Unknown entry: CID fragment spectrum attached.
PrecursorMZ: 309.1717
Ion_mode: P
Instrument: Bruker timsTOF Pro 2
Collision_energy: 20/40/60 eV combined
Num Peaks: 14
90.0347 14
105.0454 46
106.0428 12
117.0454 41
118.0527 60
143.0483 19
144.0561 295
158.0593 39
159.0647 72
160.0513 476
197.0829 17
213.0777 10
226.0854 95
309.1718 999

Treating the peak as [M+H]+ leaves a neutral of 309.1717 - 1.0073 = 308.1644 Da.
We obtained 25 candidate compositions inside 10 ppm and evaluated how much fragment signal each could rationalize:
C15H21FN4O2 -1.4 ppm, 84%
C18H20N4O +2.3 ppm, 93%
C16H25N2O2P -3.1 ppm, 60%
C17H24O5 +6.7 ppm, 56%
C15H24N4OS -8.6 ppm, 84%
Record: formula C18H20N4O; mass accuracy +2.3 ppm; RDBE 11; chosen by fragment support.
Reading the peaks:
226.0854 C12H10N4O+, loss of C6H11
158.0593 C10H8NO+, loss of C8H13N3
118.0527 C7H6N2+, loss of C11H15N2O
117.0454 C7H5N2+, loss of C11H16N2O
105.0454 C6H5N2+, loss of C12H16N2O
The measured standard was 5-(2-cyclohexylcyclopropyl)-3-{1H-pyrrolo[2,3-b]pyridin-4-yl}-1,2,4-oxadiazole (C18H20N4O), SMILES c1cc(-c2noc(C3CC3C3CCCCC3)n2)c2cc[nH]c2n1.
